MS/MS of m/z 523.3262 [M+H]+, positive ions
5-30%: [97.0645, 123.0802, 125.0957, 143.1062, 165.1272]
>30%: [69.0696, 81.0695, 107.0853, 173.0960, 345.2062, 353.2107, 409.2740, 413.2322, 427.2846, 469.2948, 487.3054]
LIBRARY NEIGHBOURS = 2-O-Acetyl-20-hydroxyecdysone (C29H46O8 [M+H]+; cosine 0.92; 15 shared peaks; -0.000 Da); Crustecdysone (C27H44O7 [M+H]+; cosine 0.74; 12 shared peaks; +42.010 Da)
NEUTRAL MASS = 522.3193
FORMULA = C29H46O8
FRAGMENTS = 487.3054 C29H43O6+, 469.2948 C29H41O5+, 427.2846 C27H39O4+, 413.2322 C25H33O5+, 409.2740 C27H37O3+, 345.2062 C21H29O4+, 81.0695 C6H9+, 69.0696 C5H9+
DIAGNOSTIC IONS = 69.0696 = prenyl cation
CLASS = Lipids and lipid-like molecules > Steroids and steroid derivatives
SMILES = CC(=O)OC1CC2C(=O)C=C3C(CCC4(C)C(C(C)(O)C(O)CCC(C)(C)O)CCC34O)C2(C)CC1O
NAME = 3-O-Acetyl-20-hydroxyecdysone
MAIN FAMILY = Asteraceae
INSTRUMENT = Orbitrap ID-X, MSn scans merged into one pseudo-MS2
COLLISION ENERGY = NCE 15/20/40/60 merged
